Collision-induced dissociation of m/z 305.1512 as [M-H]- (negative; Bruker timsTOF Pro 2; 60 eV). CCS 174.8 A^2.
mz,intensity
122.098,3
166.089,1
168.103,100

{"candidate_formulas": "C16H22N2O4 (+1.7 ppm), C11H23ClN6O2 (+4.5 ppm), C14H21F3N2O2 (+9.7 ppm); 24 CHNOPSFCl formulas within 10 ppm", "formula": "C16H22N2O4", "smiles": "O=C(O)C1CC2CCCCC2N1C(=O)Cc1c(C)noc1C", "name": "1-[2-(3,5-dimethyl-1,2-oxazol-4-yl)acetyl]-octahydro-1H-indole-2-carboxylic acid"}
